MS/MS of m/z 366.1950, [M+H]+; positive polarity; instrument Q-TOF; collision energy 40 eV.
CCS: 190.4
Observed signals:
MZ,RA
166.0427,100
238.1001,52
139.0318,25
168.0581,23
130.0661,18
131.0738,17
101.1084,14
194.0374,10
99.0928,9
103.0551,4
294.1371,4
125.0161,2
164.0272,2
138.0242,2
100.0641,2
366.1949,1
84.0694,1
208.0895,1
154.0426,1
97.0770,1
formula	C19H28ClN3O2
groups	amide; tertiary amine; benzene ring; piperazine; morpholine; aryl chloride
smiles	CN1CCN(C(=O)CN2CC(c3ccccc3Cl)OCC2(C)C)CC1
name	2-[2-(2-chlorophenyl)-5,5-dimethylmorpholin-4-yl]-1-(4-methylpiperazin-1-yl)ethan-1-one
